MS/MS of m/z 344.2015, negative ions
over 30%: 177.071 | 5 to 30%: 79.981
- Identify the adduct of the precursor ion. [M-H]-
- Neutral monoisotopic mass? 345.2086
- Formula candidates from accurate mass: C16H31N3O3S (+0.5 ppm), C19H27F4N (+2.4 ppm), C17H24FN7 (+3.1 ppm), C18H32ClNO3 (+4.9 ppm), C9H28FN9O2S (+4.9 ppm); 23 CHNOPSFCl formulas within 10 ppm
- What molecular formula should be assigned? C16H31N3O3S
- Predicted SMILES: CC(CC1CCCCC1)NC(=O)N1CCC(CS(N)(=O)=O)CC1
- Instrument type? Bruker timsTOF Pro 2
- Energy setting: 40 eV
- Collision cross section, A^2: 190.1
